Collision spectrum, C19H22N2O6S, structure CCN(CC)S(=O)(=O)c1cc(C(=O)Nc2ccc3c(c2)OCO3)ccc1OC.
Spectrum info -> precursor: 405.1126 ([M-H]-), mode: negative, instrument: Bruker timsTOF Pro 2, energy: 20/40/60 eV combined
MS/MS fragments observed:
mid-size peaks (5-30%) at m/z 134.025 136.044 212.072 227.063 240.067 268.062 361.087.
big peaks (30-100%) at m/z 405.113.
Collision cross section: 200.4
